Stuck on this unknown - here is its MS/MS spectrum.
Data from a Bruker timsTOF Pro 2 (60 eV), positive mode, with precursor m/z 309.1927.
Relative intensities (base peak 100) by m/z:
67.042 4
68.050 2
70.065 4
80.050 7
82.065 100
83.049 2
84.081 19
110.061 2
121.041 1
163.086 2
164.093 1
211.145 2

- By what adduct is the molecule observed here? [M+H]+
- What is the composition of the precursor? C15H25N4O3+
- Any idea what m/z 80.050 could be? C5H6N+
- Write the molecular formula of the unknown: C15H24N4O3
- RDBE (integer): 6
- Which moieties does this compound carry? amide, tertiary amine, pyrrolidine
- Candidate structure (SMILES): CCc1nc(C2CCCN2CC(=O)NCC2CCOC2)no1
- Putative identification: 2-[2-(5-ethyl-1,2,4-oxadiazol-3-yl)pyrrolidin-1-yl]-N-[(oxolan-3-yl)methyl]acetamide
